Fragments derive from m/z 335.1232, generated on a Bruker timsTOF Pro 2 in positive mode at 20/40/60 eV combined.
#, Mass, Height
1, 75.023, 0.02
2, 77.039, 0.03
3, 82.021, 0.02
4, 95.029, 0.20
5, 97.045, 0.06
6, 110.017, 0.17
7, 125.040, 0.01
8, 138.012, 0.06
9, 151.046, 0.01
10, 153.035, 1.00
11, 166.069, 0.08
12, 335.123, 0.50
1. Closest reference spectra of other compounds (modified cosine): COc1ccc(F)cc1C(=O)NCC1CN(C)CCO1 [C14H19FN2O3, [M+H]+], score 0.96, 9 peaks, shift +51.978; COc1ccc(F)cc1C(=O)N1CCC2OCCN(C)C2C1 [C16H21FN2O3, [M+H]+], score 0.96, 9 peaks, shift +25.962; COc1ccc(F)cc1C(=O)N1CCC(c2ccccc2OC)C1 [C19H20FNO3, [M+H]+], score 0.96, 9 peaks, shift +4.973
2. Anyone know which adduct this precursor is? [M+H]+
3. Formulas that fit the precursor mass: C19H23ClOS (+0.3 ppm), C11H18F4N2O5 (+2.2 ppm), C17H19FN2O2S (+2.4 ppm), C17H14N6O2 (-5.7 ppm), C9H18ClF3N6O2 (+8.2 ppm); 77 CHNOPSFCl formulas within 10 ppm
4. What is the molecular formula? C17H19FN2O2S
5. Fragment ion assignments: 153.035 C8H6FO2+; 138.012 C7H3FO2+; 110.017 C6H3FO+; 97.045 C6H6F+; 95.029 C6H4F+
6. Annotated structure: COc1ccc(F)cc1C(=O)N1CCCC(c2nc(C)cs2)C1
